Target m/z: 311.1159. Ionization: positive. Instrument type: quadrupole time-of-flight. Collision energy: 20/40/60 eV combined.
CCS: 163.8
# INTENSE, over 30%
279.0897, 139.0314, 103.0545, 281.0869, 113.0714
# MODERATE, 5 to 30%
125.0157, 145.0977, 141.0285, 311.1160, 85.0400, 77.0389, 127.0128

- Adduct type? [M+H]+
- So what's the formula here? C15H19ClN2O3
- SMILES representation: C1C(NC(=O)CCc2cccc(Cl)c2)CCN1C(=O)OC
